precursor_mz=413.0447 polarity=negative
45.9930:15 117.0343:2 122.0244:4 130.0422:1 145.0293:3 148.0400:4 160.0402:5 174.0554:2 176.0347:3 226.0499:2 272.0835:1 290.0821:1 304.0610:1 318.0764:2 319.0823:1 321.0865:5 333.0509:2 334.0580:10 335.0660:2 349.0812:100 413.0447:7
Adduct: [M-H]-
Candidate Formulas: C19H14N2O7S (-0.5 ppm), C21H19O3PS2 (+1.6 ppm), C20H7FN6O4 (+1.7 ppm); 149 CHNOPSFCl formulas within 5 ppm
Formula: C19H14N2O7S
Groups: sulfone, ketone, nitro, benzene ring
Smiles: O=C1C(=Cc2ccc([N+](=O)[O-])cc2)CS(=O)(=O)CC1=Cc1ccc([N+](=O)[O-])cc1
Instrument: Orbitrap ID-X
Collision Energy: merged NCE 20/30/60
